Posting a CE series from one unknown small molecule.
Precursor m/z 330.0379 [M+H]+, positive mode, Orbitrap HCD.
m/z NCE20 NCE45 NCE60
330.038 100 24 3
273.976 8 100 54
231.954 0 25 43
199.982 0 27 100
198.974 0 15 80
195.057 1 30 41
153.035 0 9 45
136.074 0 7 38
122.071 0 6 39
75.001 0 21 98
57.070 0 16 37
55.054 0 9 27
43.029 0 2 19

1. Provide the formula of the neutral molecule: C11H16BrN5S
2. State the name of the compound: N-[5-(4-bromo-1,5-dimethyl-1H-pyrazol-3-yl)-1,3,4-thiadiazol-2-yl]-N-isobutylamine
3. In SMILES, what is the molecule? Cc1c(Br)c(-c2nnc(NCC(C)C)s2)nn1C
